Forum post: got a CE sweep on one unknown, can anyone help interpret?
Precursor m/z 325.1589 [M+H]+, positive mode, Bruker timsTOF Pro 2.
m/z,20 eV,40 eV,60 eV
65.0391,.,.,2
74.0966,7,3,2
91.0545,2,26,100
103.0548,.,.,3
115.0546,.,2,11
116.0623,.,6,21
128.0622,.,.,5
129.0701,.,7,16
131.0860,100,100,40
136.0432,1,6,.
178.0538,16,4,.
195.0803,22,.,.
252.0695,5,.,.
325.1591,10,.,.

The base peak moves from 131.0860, C10H11+, at the lowest energy to 91.0545, C7H7+, at the highest.
fragments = 178.0538 C6H12NO3S+, 131.0860 C10H11+, 129.0701 C10H9+, 116.0623 C9H8+, 115.0546 C9H7+, 91.0545 C7H7+
formula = C16H24N2O3S
smiles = CCN(CC)S(=O)(=O)CC(=O)NC1CCc2ccccc2C1
name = 2-(diethylsulfamoyl)-N-(1,2,3,4-tetrahydronaphthalen-2-yl)acetamide
